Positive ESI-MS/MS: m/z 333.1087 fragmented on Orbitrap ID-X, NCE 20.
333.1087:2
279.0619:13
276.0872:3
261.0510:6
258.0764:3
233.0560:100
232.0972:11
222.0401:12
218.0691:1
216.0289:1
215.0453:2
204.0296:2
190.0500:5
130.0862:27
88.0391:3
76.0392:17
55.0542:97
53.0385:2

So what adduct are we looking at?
[M+H]+
What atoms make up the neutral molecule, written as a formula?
C16H16N2O6
Q: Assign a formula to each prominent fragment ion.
279.0619 C12H11N2O6+, 261.0510 C12H9N2O5+, 258.0764 C14H12NO4+, 233.0560 C11H9N2O4+, 232.0972 C13H14NO3+, 190.0500 C10H8NO3+, 76.0392 C2H6NO2+, 55.0542 C4H7+
Detected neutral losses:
C2H5NO2 (glycine) to 258.0764
Assigned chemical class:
Organic acids and derivatives > Carboxylic acids and derivatives > Amino acids, peptides, and analogues
Proposed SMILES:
O=C(O)CNC(=O)c1c(O)c2ccccc2n(OCC2CC2)c1=O
Compound:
Desidustat
